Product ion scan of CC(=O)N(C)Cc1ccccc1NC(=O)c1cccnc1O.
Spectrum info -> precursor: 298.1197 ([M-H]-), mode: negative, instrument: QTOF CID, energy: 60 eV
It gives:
high (>30%): 94.0306
mid (5-30%): 72.0461 92.0502
low (<5%): 151.0500 92.0134 197.0710 119.0241
